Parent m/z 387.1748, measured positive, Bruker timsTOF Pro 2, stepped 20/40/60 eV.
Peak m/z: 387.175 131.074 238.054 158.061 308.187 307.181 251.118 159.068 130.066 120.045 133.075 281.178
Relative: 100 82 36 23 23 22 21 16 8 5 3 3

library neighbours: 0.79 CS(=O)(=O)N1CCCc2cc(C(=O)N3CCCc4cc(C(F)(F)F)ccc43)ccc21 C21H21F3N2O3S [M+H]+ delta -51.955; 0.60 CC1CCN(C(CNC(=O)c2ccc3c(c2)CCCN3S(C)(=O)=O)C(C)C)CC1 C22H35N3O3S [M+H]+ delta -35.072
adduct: [M+H]+
formula: C21H26N2O3S
fragments: 308.187 C20H24N2O+; 307.181 C20H23N2O+; 251.118 C16H15N2O+; 238.054 C11H12NO3S+; 159.068 C10H9NO+; 158.061 C10H8NO+; 131.074 C9H9N+; 130.066 C9H8N+
smiles: S(C)(=O)(=O)N1CCCc2cc(C(=O)N(CCCC)c3ccccc3)ccc21
